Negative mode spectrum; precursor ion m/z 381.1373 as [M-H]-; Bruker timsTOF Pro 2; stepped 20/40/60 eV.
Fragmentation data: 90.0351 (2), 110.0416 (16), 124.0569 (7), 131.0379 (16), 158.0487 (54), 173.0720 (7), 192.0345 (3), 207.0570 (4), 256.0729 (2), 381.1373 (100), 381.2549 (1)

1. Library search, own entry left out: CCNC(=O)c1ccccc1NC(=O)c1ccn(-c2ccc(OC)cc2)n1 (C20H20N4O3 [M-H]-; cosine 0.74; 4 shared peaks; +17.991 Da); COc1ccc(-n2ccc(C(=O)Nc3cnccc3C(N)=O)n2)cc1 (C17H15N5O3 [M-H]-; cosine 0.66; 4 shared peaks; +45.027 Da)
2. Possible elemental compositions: C20H19FN4O3 (+1.2 ppm), C14H27ClF4N2OS (-6.0 ppm), C14H28Cl2N6S (-7.2 ppm), C11H23ClN8O5 (-8.9 ppm); 115 CHNOPSFCl formulas within 10 ppm
3. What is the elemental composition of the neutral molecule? C20H19FN4O3
4. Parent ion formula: C20H18FN4O3-
5. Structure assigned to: N-(3-fluorophenyl)-2-[1-(4-methoxy-1-phenyl-1H-pyrazol-3-yl)-N-methylformamido]acetamide
6. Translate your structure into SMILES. COc1cn(-c2ccccc2)nc1C(=O)N(C)CC(=O)Nc1cccc(F)c1
